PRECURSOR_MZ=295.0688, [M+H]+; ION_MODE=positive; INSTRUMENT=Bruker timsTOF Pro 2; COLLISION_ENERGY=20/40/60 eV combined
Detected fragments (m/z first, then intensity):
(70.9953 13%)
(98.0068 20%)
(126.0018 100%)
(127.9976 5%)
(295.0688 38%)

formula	C12H14N4OS2
smiles	Cc1ncsc1C(=O)N1CCN(c2nccs2)CC1
